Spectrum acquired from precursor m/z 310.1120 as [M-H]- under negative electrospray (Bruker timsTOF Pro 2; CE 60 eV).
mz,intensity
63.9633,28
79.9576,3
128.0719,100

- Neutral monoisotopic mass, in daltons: 311.1191
- What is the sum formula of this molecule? C15H21NO4S
- Putative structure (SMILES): CCc1ccc(CS(=O)(=O)N2CCCCC2C(=O)O)cc1
